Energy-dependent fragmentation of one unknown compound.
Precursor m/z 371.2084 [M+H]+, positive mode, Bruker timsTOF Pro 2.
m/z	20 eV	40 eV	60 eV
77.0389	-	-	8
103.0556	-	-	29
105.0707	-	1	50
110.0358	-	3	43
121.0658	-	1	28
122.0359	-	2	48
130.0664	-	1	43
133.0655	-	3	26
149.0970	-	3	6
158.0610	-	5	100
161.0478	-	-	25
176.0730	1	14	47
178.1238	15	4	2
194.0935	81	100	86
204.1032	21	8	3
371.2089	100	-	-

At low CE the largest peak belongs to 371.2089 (C20H27N4O3+); by high CE, 158.0610 (C10H8NO+) is largest.
{"formula": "C20H26N4O3", "smiles": "CCOc1ccc2c(c1)CN(C(=O)Nc1ccnn1CC1CCOC1)CC2", "name": "7-ethoxy-N-{1-[(oxolan-3-yl)methyl]-1H-pyrazol-5-yl}-1,2,3,4-tetrahydroisoquinoline-2-carboxamide"}
